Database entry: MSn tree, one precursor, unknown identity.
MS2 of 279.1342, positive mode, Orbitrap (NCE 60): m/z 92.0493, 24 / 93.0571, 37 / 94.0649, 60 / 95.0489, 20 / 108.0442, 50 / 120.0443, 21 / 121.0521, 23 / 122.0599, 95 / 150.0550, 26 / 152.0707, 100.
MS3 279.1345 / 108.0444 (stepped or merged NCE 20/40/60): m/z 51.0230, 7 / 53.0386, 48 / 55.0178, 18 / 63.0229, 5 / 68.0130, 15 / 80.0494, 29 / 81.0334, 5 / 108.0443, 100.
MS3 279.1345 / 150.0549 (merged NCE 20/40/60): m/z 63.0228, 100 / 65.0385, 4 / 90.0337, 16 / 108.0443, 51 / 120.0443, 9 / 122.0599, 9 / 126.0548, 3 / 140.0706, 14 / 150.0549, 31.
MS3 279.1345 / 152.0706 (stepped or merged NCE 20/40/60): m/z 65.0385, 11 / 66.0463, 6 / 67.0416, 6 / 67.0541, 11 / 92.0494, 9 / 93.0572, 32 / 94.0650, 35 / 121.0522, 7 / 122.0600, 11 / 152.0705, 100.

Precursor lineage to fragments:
C14H19N2O4+, minus C8H13NO3 gives C6H6NO+
C14H19N2O4+, minus C6H11NO2 gives C8H8NO2+
C14H19N2O4+, minus C6H9NO2 gives C8H10NO2+
Adduct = [M+H]+
Formula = C14H18N2O4
Smiles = COCc1cncc(C(=O)N2CCCC(C(=O)O)C2)c1
